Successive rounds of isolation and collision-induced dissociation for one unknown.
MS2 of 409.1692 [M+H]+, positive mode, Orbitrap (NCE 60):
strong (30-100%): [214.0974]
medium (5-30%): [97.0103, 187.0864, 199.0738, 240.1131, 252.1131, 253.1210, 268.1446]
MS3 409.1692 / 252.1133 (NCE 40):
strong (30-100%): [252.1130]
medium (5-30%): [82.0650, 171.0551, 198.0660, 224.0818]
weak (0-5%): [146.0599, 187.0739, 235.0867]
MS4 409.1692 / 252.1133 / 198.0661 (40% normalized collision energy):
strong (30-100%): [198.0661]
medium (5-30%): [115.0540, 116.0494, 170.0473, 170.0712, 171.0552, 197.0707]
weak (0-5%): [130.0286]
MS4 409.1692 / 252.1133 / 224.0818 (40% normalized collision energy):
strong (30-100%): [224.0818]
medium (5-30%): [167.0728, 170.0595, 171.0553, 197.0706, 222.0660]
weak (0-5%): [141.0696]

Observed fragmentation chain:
C22H25N4O2S+, minus C7H11NOS gives C15H14N3O+, minus C4H6 gives C11H8N3O+
C22H25N4O2S+, minus C7H11NOS gives C15H14N3O+, minus C2H4 gives C13H10N3O+
{"formula": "C22H24N4O2S", "smiles": "COc1ccccc1-c1ccc(N2CCC(NC(=O)Cc3ccsc3)CC2)nn1"}
